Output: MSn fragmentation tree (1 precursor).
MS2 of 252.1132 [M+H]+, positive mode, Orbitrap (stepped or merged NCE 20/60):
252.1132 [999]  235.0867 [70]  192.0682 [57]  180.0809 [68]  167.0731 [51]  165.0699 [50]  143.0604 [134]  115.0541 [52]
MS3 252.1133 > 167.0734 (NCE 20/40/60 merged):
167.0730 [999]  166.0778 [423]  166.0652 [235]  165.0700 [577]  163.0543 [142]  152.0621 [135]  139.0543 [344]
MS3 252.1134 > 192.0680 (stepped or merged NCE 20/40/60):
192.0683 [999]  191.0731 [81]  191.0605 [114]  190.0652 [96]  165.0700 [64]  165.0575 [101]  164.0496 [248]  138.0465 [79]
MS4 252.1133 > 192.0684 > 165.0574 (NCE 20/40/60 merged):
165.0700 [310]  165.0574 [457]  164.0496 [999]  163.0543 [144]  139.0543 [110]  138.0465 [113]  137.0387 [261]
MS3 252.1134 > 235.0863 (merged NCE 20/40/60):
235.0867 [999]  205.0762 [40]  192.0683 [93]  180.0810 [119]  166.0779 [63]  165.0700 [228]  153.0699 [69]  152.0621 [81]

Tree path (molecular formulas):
C15H14N3O+ -(C2H6NO)-> C13H8N2+ -(CHN)-> C12H7N+
C15H14N3O+ -(H3N)-> C15H11N2O+
Q: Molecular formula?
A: C15H13N3O
Q: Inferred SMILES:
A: Cc1ccc(-c2cc(-c3ccco3)nc(N)n2)cc1
